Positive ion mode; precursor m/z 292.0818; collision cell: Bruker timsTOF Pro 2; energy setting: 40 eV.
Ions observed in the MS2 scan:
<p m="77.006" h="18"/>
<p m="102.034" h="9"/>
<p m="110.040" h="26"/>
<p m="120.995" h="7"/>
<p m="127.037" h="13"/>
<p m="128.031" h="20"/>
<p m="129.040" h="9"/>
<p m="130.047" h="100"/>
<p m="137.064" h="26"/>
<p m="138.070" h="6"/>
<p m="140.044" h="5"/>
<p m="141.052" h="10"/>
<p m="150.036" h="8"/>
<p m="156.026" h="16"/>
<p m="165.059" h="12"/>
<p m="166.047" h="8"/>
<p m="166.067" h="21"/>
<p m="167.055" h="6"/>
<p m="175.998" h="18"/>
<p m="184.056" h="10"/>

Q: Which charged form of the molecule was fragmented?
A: [M+H]+
Q: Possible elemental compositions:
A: C12H15F2NO3S (+1.6 ppm), C9H14ClN5O4 (+3.8 ppm), C6H16F2N5O2PS (+5.1 ppm); 40 CHNOPSFCl formulas within 10 ppm
Q: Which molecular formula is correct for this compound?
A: C12H15F2NO3S
Q: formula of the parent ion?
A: C12H16F2NO3S+
Q: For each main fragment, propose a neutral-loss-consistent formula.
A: 137.064 C5H13O2S+, 130.047 C6H6F2N+, 110.040 C6H5FN+
Q: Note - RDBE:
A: 5
Q: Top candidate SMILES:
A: CC(C)S(=O)(=O)C(C)C(=O)Nc1cc(F)ccc1F
